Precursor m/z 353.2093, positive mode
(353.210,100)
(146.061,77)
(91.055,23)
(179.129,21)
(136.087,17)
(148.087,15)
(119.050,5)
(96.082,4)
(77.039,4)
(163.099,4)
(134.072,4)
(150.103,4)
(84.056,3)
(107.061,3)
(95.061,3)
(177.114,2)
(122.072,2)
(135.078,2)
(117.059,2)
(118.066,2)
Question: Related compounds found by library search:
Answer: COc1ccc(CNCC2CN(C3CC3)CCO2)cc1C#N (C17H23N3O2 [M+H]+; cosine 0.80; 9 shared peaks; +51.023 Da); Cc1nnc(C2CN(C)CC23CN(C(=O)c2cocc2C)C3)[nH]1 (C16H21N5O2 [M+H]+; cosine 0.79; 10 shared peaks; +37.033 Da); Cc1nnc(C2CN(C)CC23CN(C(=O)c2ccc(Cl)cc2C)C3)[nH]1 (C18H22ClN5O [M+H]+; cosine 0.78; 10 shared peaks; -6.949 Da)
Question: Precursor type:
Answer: [M+H]+
Question: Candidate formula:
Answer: C19H24N6O
Question: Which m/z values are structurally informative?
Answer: 91.055 = benzyl/tropylium, 77.039 = phenyl
Question: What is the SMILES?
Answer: COc1ccc(CN2CC3(CN(C)CC3c3nnc(C)[nH]3)C2)cc1C#N
Question: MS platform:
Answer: Bruker timsTOF Pro 2
Question: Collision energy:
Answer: stepped 20/40/60 eV
Question: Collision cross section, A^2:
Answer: 192.0
